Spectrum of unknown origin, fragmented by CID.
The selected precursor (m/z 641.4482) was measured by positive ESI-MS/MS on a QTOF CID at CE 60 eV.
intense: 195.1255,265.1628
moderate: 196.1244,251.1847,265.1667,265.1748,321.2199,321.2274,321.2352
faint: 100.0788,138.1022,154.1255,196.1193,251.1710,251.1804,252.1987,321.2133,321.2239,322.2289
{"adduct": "[2M+H]+", "neutral_mass": "320.2212", "precursor_ion": "C34H57N8O4+", "fragments": "265.1667 C13H21N4O2+; 251.1847 C13H23N4O+; 195.1255 C9H15N4O+", "formula": "C17H28N4O2", "rdbe": "6", "groups": "amide, aniline nitrogen", "smiles": "CC(C)COc1cncc(N2CCCN(C(=O)C(C)C)CC2)n1"}
